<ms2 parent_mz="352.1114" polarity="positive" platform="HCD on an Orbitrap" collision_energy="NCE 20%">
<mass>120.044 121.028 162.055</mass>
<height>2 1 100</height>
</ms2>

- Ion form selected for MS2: [M+H]+
- Which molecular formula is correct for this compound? C19H17N3O2S
- Precursor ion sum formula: C19H18N3O2S+
- Major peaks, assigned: 162.055 C9H8NO2+
- RDBE: 13
- Report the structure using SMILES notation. CC(=O)Nc1ccc(C(=O)Nc2cc(-c3cccs3)ccc2N)cc1
